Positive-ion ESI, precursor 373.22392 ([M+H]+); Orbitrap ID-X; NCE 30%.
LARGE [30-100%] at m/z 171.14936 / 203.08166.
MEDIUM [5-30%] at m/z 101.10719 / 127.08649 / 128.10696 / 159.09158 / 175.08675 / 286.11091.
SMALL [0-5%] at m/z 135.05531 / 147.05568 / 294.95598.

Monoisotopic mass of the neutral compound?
372.2161
Which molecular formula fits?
C20H28N4O3
Which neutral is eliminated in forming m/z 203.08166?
C9H18N2O
Proposed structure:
CC(C)C(=O)N1CCCN(C(=O)Nc2ccccc2N2CCCC2=O)CC1
